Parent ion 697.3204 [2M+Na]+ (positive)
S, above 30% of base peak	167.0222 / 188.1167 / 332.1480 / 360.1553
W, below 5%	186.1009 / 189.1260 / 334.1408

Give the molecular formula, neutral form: C17H19N7O. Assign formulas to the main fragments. 360.1553 C17H19N7NaO+; 188.1167 C9H15N3Na+; 167.0222 C8H4N2NaO+. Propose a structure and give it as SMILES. Cc1cnn(CC2CCCN2C(=O)c2ccccc2-n2cnnn2)c1. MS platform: Bruker timsTOF Pro 2. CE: 40 eV. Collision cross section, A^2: 249.1.
